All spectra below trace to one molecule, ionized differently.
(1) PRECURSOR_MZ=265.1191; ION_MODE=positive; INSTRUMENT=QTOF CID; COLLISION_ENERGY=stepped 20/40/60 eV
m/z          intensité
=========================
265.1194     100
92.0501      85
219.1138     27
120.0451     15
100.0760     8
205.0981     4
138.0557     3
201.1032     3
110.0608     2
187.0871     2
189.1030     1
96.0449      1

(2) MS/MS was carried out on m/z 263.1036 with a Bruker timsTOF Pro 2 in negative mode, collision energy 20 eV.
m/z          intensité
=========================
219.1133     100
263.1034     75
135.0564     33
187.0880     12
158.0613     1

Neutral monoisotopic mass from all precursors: 264.1118 from 265.1191 as [M+H]+, 264.1109 from 263.1036 as [M-H]-.
What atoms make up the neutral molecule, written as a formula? C13H16N2O4. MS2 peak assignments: from the [M+H]+ precursor, 219.1138 C12H15N2O2+, 205.0981 C11H13N2O2+, 120.0451 C7H6NO+, 100.0760 C5H10NO+, 92.0501 C6H6N+. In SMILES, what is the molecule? OC(=O)C1(OC)CCN(C(=O)c2cccc(C)n2)C1. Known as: 3-methoxy-1-(6-methylpyridine-2-carbonyl)pyrrolidine-3-carboxylic acid.
